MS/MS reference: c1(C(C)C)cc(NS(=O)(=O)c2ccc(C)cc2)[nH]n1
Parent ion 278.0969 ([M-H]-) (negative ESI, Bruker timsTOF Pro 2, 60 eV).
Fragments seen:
63.963/60.6;
91.055/100.0;
107.050/79.4;
123.079/4.0;
124.088/34.2;
155.017/81.0;
195.023/8.5;
198.103/3.4
Ion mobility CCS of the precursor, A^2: 166.9
